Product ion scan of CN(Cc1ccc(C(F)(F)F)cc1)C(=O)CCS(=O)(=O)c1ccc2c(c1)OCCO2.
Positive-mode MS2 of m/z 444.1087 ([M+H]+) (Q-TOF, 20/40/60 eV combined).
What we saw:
mass & Int. \\
156.9962 & 7 \\
159.0424 & 54 \\
167.9885 & 9 \\
183.0118 & 100 \\
185.0088 & 7 \\
244.0948 & 21 \\
255.0325 & 10 \\
444.1103 & 38 \\
